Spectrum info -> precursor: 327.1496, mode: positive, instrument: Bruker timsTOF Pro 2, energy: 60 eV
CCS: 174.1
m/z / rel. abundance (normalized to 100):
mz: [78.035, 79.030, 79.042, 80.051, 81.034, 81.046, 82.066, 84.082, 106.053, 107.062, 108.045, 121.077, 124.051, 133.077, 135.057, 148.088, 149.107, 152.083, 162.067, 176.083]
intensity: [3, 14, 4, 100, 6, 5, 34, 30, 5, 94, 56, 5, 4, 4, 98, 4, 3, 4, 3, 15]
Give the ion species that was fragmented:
[M+H]+
Neutral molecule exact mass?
326.1413
Fragmentation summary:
176.083 C9H10N3O+; 135.057 C7H7N2O+; 108.045 C6H6NO+; 107.062 C6H7N2+; 84.082 C5H10N+; 82.066 C5H8N+; 80.051 C5H6N+; 79.030 C4H3N2+
Which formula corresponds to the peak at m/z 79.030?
C4H3N2+
Any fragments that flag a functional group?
84.082 = tetrahydropyridinium (piperidine type)
Neutral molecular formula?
C14H22N4O3S
Rings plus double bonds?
6
Contained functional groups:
amide; sulfonamide; piperidine; pyrimidine
Any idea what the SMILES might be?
CCc1ncncc1C(=O)NC1CCN(S(=O)(=O)CC)CC1
